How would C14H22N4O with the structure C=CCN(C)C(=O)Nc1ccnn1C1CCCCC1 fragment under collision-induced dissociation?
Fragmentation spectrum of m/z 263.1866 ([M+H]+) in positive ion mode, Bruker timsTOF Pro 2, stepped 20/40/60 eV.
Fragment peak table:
[72.0819, 0.06] [C4H10N+]  [82.0410, 0.03] [C3H4N3+]  [83.0490, 0.03] [C5H7O+]  [83.0861, 0.03] [C6H11+]  [98.0611, 0.03] [C5H8NO+]  [110.0360, 0.42] [C4H4N3O+]  [124.0878, 0.12] [C6H10N3+]  [150.0675, 0.08] [C7H8N3O+]  [181.1090, 1.00] [C8H13N4O+]  [192.1140, 0.20] [C10H14N3O+]  [263.1872, 0.13] [C14H23N4O+]
